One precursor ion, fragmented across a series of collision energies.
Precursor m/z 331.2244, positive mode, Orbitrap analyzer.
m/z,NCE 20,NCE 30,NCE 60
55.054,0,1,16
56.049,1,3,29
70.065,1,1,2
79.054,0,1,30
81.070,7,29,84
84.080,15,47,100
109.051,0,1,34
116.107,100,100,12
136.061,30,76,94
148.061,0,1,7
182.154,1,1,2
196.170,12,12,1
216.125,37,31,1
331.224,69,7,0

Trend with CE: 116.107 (C6H14NO+) dominant early, 84.080 (C5H10N+) dominant late.
adduct	[M+H]+
fragments	216.125 C11H14N5+; 196.170 C12H22NO+; 136.061 C5H6N5+; 116.107 C6H14NO+; 84.080 C5H10N+; 81.070 C6H9+; 79.054 C6H7+; 56.049 C3H6N+
formula	C17H26N6O
smiles	COC1CCN(C2(CNc3cncc4ncnn34)CCCC2)CC1
